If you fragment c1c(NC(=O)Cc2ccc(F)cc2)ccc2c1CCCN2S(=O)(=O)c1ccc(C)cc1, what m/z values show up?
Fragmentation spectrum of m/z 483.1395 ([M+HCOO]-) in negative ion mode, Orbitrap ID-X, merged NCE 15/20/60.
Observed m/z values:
63.9622 13 O2S-
91.0551 7 C7H7-
155.0165 100 C7H7O2S-
437.1333 9 C24H22FN2O3S-
